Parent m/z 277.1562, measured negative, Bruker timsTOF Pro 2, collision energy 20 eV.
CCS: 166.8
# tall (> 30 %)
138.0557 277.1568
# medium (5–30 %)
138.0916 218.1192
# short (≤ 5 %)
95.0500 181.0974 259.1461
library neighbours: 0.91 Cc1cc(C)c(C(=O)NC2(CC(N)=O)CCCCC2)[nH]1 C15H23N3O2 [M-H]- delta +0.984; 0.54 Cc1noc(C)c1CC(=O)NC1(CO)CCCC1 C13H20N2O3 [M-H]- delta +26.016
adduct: [M-H]-
neutral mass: 278.1630
candidate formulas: C8H22N8OS (-0.9 ppm), C15H22N2O3 (+1.6 ppm), C8H19FN8O2 (+7.1 ppm), C13H19FN6 (-7.4 ppm), C15H25ClF2 (+7.9 ppm); 12 CHNOPSFCl formulas within 10 ppm
formula: C15H22N2O3
neutral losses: H2O (water) to 259.1461
smiles: CCc1occc1C(=O)NC1(CC(N)=O)CCCCC1
name: N-[1-(carbamoylmethyl)cyclohexyl]-2-ethylfuran-3-carboxamide
